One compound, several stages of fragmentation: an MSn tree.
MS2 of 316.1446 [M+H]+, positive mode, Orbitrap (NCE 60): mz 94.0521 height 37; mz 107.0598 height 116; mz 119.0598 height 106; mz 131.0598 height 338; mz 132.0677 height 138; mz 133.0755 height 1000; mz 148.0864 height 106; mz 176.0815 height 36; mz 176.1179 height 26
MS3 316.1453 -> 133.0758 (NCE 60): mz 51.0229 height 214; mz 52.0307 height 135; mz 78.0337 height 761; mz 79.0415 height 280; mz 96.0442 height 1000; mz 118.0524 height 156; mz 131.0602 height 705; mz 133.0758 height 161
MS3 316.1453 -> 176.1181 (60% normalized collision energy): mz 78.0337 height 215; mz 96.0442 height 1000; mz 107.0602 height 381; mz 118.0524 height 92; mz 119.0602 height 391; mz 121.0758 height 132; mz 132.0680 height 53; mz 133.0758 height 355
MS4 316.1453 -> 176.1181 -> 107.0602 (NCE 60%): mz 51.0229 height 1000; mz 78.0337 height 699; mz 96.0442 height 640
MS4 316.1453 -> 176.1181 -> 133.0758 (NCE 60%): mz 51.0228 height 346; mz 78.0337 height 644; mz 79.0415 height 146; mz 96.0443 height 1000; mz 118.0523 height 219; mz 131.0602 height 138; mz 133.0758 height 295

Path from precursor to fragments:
C17H19FN3O2+ -(C9H10FNO2)-> C8H9N2+
C17H19FN3O2+ -(C7H5FO2)-> C10H14N3+ -(C4H7N)-> C6H7N2+
C17H19FN3O2+ -(C7H5FO2)-> C10H14N3+ -(C2H5N)-> C8H9N2+
{"formula": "C17H18FN3O2", "smiles": "CC(Oc1ccccc1F)C(=O)NC1CN(c2ccccn2)C1"}
